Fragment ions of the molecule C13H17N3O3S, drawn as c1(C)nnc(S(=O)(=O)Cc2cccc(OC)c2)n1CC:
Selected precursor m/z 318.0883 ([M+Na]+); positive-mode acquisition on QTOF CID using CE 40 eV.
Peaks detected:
77.0391:0.08 C6H5+
78.0466:0.04 C6H6+
91.0544:0.20 C7H7+
98.0988:0.04
100.0765:0.04
109.0273:0.09
121.0655:1.00 C8H9O+
122.0645:0.04
CCS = 167.6
